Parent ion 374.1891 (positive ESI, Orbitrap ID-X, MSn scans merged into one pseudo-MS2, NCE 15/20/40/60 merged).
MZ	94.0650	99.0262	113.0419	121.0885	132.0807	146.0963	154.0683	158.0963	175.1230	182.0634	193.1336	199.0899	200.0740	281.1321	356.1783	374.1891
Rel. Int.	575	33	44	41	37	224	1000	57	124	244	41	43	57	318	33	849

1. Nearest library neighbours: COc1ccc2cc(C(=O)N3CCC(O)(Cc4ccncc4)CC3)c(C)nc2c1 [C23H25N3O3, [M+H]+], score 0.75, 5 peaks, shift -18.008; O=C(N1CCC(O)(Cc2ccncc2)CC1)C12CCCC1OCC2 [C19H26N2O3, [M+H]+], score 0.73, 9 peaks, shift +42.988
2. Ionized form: [M+H]+
3. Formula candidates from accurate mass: C20H27N3O2S (-1.5 ppm), C15H27F4N3OS (+1.9 ppm), C20H24F5N (-2.9 ppm); 34 CHNOPSFCl formulas within 5 ppm
4. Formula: C20H27N3O2S
5. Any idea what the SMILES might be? CC(C)c1nc(CC(=O)N2CCC(O)(Cc3ccncc3)CC2)sc1C
